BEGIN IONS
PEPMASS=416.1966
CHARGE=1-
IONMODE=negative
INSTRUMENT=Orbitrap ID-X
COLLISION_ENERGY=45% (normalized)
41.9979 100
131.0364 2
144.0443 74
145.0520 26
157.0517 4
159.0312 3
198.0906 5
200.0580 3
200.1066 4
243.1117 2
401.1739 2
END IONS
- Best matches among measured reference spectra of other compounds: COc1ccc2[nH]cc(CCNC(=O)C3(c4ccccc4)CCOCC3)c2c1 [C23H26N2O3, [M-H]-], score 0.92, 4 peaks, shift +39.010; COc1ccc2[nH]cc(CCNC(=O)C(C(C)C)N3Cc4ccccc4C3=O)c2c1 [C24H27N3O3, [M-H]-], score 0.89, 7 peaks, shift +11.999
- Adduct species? [M-H]-
- Formula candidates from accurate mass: C16H33ClFN3O6 (-0.8 ppm), C17H31N5O5S (-1.7 ppm), C19H32ClN3O5 (+2.0 ppm), C25H27N3O3 (-3.3 ppm), C13H24F5N9O (+3.5 ppm); 50 CHNOPSFCl formulas within 5 ppm
- Anyone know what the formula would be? C25H27N3O3
- What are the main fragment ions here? 145.0520 C9H7NO-, 144.0443 C9H6NO-, 41.9979 CNO-
- Loss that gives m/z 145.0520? C16H19N2O2
- Which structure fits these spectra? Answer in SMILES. c1c(C(=O)NCCc2c[nH]c3ccc(OC)cc23)c2ccccc2c(=O)n1CC(C)C
